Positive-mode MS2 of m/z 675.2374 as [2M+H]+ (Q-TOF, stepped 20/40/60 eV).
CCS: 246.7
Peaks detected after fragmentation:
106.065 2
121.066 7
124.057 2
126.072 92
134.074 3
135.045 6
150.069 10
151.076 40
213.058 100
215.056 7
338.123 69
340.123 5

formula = C17H20FNO3S
fragments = 213.058 C10H13O3S+
smiles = COc1cc(C(C)Nc2ccc(C)cc2F)ccc1S(C)(=O)=O
name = 2-fluoro-N-[1-(4-methanesulfonyl-3-methoxyphenyl)ethyl]-4-methylaniline
